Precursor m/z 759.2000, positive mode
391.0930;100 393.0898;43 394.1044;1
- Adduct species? [2M+Na]+
- How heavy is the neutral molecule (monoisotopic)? 368.1040
- Which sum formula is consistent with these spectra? C19H17ClN4O2
- Rings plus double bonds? 13
- MS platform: Bruker timsTOF Pro 2
- Which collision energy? 20/40/60 eV combined
- CCS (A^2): 269.6
